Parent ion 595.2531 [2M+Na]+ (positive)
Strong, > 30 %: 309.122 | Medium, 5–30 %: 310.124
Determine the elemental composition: C16H18N2O3
MS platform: Bruker timsTOF Pro 2
Collision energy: 20 eV
Collision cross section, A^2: 284.4
